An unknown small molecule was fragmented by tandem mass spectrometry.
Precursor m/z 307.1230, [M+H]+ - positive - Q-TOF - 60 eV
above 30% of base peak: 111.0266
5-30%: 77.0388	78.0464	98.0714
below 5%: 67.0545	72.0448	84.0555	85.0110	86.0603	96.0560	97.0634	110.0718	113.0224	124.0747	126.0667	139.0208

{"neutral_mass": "306.1150", "precursor_ion": "C14H19N4O2S+", "fragments": "111.0266 C6H7S+, 98.0714 C4H8N3+, 72.0448 C3H6NO+", "formula": "C14H18N4O2S", "rdbe": "8", "groups": "amide; morpholine; thiophene", "smiles": "Cc1n[nH]c(C2CN(C(=O)Cc3ccc(C)s3)CCO2)n1", "name": "1-[2-(3-methyl-1H-1,2,4-triazol-5-yl)morpholin-4-yl]-2-(5-methylthiophen-2-yl)ethan-1-one"}
